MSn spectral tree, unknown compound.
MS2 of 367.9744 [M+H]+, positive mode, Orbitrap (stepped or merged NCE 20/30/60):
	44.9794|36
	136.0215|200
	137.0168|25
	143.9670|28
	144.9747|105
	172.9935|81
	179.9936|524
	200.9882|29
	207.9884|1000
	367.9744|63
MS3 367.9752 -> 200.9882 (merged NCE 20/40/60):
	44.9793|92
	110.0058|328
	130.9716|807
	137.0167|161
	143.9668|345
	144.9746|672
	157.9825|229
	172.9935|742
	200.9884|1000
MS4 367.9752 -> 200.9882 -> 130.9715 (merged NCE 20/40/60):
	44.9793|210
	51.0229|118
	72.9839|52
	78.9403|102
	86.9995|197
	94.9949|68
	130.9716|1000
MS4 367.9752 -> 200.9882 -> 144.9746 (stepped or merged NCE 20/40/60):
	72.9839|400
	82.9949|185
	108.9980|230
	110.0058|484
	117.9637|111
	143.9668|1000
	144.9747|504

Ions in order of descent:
C14H11ClN3OS3+ -(C7H5NS2)-> C7H6ClN2OS+ -(C2H2NO)-> C5H4ClNS+
formula	C14H10ClN3OS3
smiles	O=C(CSc1nc2ccccc2s1)NN=Cc1ccc(Cl)s1
